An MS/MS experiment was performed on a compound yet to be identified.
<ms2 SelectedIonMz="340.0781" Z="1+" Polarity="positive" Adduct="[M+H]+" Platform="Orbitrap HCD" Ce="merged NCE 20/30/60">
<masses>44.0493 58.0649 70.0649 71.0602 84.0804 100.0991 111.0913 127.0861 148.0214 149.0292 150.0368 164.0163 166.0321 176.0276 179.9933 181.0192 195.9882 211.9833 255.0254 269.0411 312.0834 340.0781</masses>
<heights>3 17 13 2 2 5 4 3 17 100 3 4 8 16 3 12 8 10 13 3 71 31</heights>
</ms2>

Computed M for [M+H]+: 340.0781 - 1.0073 = 339.0708
We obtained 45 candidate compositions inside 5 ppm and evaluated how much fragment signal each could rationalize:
C14H17N3O3S2 -0.9 ppm, 100%
C12H11F2N7OS -1.7 ppm, 94%
C14H14F5NOS -2.4 ppm, 85%
Checked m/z 211.9833 again - fits C8H6NO2S2+ under C14H17N3O3S2, nothing fits under C12H11F2N7OS.
Fragments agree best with C14H17N3O3S2, which has 8 rings plus double bonds and a -0.9 ppm error.
MS2 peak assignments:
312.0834 C13H18N3O2S2+, loss of carbon monoxide (CO)
255.0254 C10H11N2O2S2+, loss of C4H7NO
211.9833 C8H6NO2S2+, loss of C6H12N2O
195.9882 C8H6NOS2+, loss of C6H12N2O2
149.0292 C8H7NS+, loss of C6H11N2O3S
148.0214 C8H6NS+, loss of C6H12N2O3S
100.0991 C5H12N2+, loss of C9H6NO3S2
70.0649 C4H8N+, loss of C10H10N2O3S2
58.0649 C3H8N+, loss of C11H10N2O3S2
Structure: CCC1C(=O)NCCN1S(=O)(=O)c1ccc2nc(C)sc2c1 (C14H17N3O3S2).
